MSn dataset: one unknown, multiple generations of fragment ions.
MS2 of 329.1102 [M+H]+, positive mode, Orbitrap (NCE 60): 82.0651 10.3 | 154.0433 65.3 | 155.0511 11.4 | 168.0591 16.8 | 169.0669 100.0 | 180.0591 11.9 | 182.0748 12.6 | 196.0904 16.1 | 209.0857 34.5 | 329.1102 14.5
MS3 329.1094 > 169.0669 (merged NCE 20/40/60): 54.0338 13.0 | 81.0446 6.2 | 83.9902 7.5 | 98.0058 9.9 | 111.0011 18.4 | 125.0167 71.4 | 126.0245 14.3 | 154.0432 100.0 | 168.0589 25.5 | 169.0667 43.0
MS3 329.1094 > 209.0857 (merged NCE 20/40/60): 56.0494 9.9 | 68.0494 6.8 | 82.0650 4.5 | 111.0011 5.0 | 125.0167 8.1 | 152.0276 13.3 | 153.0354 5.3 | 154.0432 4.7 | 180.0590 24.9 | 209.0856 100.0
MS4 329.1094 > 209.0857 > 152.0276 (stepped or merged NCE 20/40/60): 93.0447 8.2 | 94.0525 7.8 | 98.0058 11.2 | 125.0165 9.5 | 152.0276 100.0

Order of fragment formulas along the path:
C13H21N4O2S2+ -(C6H10NO2S)-> C7H11N3S+
C13H21N4O2S2+ -(C4H8O2S)-> C9H13N4S+ -(C3H7N)-> C6H6N3S+
Formula: C13H20N4O2S2
Smiles: C1CCN(S(=O)(=O)C2CC2)CCN1c1ccnc(SC)n1
